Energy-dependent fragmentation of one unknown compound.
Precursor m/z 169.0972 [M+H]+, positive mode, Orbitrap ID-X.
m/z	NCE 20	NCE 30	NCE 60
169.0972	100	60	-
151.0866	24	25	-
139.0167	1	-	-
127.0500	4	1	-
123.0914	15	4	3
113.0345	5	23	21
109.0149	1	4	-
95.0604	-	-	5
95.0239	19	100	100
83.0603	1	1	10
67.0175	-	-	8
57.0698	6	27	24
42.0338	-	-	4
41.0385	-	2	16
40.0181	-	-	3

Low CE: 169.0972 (C8H13N2O2+) most intense. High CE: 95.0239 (C4H3N2O+) most intense.
Question: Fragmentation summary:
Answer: 151.0866 C8H11N2O+, 123.0914 C7H11N2+, 113.0345 C4H5N2O2+, 95.0239 C4H3N2O+, 83.0603 C4H7N2+, 57.0698 C4H9+, 41.0385 C3H5+
Question: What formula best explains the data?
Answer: C8H12N2O2
Question: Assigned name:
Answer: 1-ISOBUTYL-1H-PYRAZOLE-3-CARBOXYLIC ACID
Question: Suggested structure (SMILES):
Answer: CC(C)Cn1ccc(C(=O)O)n1
